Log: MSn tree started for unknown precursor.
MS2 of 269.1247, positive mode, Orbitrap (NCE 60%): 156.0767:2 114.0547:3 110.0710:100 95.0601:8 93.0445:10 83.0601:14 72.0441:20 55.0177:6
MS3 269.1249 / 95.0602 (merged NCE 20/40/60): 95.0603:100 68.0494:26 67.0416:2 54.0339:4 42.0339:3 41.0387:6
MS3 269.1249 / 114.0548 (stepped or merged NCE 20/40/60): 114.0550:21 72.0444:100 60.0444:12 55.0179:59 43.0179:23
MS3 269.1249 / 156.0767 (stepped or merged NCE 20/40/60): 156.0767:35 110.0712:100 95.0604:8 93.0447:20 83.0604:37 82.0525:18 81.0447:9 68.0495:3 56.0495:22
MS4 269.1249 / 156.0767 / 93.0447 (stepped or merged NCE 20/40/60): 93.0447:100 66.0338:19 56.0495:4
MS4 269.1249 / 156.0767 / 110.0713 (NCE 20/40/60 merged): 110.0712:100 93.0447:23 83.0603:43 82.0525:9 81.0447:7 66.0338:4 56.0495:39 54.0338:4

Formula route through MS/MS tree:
C11H17N4O4+, minus C6H10N2O4 gives C5H7N2+
C11H17N4O4+, minus C6H9N3O2 gives C5H8NO2+
C11H17N4O4+, minus C5H7NO2 gives C6H10N3O2+, minus CH5NO2 gives C5H5N2+
C11H17N4O4+, minus C5H7NO2 gives C6H10N3O2+, minus CH2O2 gives C5H8N3+
adduct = [M+H]+
formula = C11H16N4O4
smiles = c1nc[nH]c1CC(NC(=O)CCNC(C)=O)C(=O)O
name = Acetylcarnosine
